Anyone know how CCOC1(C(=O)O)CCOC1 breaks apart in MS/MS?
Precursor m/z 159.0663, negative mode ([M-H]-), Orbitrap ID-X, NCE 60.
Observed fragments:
41.0028 17 = C2HO-;
43.0185 100 = C2H3O-;
45.0341 21 = C2H5O-
